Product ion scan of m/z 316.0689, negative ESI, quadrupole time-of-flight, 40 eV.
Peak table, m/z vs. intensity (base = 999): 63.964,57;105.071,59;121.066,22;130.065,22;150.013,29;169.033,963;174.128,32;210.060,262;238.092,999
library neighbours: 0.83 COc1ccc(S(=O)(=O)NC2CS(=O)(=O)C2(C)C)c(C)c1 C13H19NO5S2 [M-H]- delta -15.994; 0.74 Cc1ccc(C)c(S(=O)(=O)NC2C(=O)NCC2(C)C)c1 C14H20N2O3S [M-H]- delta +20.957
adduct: [M-H]-
neutral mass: 317.0756
candidate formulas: C13H19NO4S2 (+2.0 ppm), C10H15ClF3N3O3 (+2.4 ppm), C7H17Cl2N7O3 (-2.6 ppm); 58 CHNOPSFCl formulas within 10 ppm
formula: C13H19NO4S2
smiles: CCc1ccccc1S(=O)(=O)NC1CS(=O)(=O)C1(C)C
